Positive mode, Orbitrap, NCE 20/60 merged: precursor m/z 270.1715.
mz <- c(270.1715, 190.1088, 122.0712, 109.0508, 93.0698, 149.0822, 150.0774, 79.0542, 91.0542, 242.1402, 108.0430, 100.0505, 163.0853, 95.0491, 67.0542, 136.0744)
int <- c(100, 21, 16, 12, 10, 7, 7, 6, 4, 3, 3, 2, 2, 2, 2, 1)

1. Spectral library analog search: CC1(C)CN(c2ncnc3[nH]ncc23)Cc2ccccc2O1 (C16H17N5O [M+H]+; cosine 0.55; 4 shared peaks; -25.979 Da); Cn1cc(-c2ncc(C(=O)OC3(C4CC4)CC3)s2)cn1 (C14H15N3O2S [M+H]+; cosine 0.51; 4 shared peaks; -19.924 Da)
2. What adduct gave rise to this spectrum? [M+H]+
3. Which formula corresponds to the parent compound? C15H19N5
4. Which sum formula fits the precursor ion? C15H20N5+
5. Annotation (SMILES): Cc1nc(NCC2CC3C=CC2CC3)cc2nncn12
